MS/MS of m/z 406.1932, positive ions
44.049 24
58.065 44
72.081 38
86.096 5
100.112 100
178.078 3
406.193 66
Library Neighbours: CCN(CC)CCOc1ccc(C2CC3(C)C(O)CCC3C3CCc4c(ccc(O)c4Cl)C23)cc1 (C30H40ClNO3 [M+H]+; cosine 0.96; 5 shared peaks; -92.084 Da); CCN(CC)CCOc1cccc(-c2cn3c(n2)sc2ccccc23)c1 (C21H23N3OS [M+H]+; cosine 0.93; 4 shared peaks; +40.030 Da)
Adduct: [M+H]+
Neutral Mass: 405.1859
Formula: C26H28ClNO
Class: Stilbenes
Smiles: CCN(CC)CCOc1ccc(C(=C(Cl)c2ccccc2)c2ccccc2)cc1
Name: Enclomiphene
Instrument: Orbitrap ID-X
Collision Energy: NCE 20/45/60 merged
